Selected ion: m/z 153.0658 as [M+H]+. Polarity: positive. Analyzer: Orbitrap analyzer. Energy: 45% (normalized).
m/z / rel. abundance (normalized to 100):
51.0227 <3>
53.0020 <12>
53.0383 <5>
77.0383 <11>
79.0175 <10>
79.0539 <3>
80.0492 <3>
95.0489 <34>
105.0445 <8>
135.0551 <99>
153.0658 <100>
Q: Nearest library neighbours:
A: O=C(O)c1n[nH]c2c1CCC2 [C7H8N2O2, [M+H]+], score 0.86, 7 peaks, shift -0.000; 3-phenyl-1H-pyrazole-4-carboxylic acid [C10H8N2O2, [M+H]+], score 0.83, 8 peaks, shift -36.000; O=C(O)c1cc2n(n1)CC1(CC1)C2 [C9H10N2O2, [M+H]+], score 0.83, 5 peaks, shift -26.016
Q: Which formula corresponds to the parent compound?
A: C7H8N2O2
Q: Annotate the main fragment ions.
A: 135.0551 C7H7N2O+; 105.0445 C6H5N2+
Q: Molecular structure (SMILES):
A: O=C(O)c1cc2n(n1)CCC2
Q: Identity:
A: 5,6-dihydro-4H-pyrrolo[1,2-b]pyrazole-2-carboxylic acid
